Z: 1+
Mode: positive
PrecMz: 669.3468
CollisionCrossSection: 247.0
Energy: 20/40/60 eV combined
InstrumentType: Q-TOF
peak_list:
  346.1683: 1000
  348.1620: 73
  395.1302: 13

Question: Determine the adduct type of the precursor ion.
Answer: [2M+Na]+
Question: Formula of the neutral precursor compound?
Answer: C15H25N5OS
Question: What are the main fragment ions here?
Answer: 346.1683 C15H25N5NaOS+
